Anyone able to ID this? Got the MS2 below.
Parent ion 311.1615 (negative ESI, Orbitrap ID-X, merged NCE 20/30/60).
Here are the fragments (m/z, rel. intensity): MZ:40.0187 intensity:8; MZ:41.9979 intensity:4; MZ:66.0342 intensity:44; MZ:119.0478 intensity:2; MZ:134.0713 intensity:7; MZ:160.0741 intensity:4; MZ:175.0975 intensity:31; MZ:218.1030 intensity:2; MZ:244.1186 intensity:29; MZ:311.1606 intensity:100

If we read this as [M-H]-, the neutral should be 311.1615 + 1.0073 = 312.1688 Da.
Candidates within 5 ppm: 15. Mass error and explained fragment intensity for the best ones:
C11H20F4N6 +0.7 ppm, 44%
C16H28N2S2 -2.0 ppm, 63%
C16H20N6O -3.5 ppm, 100%
C9H25N6O4P +4.1 ppm, 69%
C8H22ClFN10 -4.4 ppm, 92%
The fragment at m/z 41.9979 argues against C8H22ClFN10, since only C16H20N6O gives a fit, namely CNO-.
Record: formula C16H20N6O; mass accuracy -3.5 ppm; RDBE 10; chosen by fragment support.
Observed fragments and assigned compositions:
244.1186 C12H14N5O-, loss of C4H5N
175.0975 C9H11N4-, loss of C7H8N2O
160.0741 C8H8N4-, loss of C8H11N2O
66.0342 C4H4N-, loss of C12H15N5O
41.9979 CNO-, loss of C15H19N5; cyanate
40.0187 C2H2N-, loss of C14H17N5O
Annotation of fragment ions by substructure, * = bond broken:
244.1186 *CCNC(=O)c1cc(-c2c(C)nn(C)c2C)n[nH]1
175.0975 *c1cc(-c2c(C)nn(C)c2C)n[nH]1
66.0342 *n1cccc1
Answer: C16H20N6O, C(CNC(=O)c1cc(-c2c(C)nn(C)c2C)n[nH]1)n1cccc1
